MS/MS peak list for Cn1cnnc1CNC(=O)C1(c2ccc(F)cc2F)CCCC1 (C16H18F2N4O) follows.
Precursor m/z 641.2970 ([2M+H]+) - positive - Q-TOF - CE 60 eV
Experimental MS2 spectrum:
84.0553:25, 96.0561:5, 113.0827:100, 123.0671:2, 181.0825:97
